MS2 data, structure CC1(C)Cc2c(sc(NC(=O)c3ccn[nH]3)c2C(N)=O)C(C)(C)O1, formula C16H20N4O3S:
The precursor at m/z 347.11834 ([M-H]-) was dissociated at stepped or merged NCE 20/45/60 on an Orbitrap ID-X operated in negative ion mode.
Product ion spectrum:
<mz_values>41.99815 67.02975 92.02505 110.03561 136.01490 152.05357 163.00936 178.03277 236.07414 243.05878 246.06981 271.06491 289.07520 304.11106 329.10615 347.11619</mz_values>
<intensity_values>0.11 0.08 0.06 0.15 0.07 0.03 0.06 0.21 0.06 0.02 0.13 0.39 0.05 0.03 0.11 1.00</intensity_values>
